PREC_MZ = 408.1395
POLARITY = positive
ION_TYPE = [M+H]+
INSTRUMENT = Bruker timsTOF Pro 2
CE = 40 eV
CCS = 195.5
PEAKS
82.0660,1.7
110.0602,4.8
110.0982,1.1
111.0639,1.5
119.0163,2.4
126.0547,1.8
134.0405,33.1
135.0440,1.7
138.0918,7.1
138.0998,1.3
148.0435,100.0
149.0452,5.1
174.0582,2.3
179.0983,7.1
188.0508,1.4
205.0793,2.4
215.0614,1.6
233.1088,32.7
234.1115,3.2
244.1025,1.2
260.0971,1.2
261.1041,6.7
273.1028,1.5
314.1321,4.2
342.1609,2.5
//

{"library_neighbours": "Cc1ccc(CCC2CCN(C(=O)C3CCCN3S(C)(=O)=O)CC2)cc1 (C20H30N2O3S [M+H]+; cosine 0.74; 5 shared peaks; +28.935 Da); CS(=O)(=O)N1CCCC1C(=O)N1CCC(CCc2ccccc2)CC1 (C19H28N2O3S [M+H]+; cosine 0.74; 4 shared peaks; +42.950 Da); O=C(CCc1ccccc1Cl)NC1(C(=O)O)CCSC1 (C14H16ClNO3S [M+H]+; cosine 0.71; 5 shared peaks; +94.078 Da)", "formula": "C19H22FN3O4S", "groups": "amide, lactam, sulfone, nitrile, benzene ring, aryl fluoride", "smiles": "CCN(Cc1ccc(C#N)cc1F)C(=O)C1CC(=O)N(C2CCS(=O)(=O)C2)C1"}
